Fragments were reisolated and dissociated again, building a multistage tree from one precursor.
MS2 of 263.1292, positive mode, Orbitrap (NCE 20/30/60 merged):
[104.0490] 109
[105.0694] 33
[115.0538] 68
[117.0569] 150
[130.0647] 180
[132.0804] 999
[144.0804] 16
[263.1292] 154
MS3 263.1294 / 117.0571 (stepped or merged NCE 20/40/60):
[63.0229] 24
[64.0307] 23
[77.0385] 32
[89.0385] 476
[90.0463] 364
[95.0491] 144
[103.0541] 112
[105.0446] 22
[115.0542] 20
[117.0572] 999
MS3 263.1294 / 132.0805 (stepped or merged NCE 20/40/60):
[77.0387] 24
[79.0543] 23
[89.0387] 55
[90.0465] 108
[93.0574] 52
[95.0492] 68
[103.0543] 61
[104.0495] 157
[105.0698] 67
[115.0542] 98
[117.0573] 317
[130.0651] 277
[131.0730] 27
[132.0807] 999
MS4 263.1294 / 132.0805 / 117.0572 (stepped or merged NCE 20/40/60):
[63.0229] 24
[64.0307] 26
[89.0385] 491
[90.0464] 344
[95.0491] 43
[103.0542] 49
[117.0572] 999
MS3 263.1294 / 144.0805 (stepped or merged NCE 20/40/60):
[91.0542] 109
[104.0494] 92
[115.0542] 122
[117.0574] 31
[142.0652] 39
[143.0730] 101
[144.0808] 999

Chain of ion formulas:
C16H15N4+, minus C8H8N3 gives C8H7N+
C16H15N4+, minus C7H5N3 gives C9H10N+, minus CH3 gives C8H7N+
C16H15N4+, minus C6H5N3 gives C10H10N+
1. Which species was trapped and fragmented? [M+H]+
2. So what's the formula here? C16H14N4
3. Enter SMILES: N#Cc1cccc(N2CCC=C(c3ccncc3)C2)n1
